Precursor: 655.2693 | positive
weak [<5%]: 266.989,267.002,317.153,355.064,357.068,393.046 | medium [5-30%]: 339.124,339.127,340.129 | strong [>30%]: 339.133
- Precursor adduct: [2M+Na]+
- What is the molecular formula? C15H19F3N2O2
- Instrument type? Bruker timsTOF Pro 2
- Which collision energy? 40 eV
- CCS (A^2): 241.5
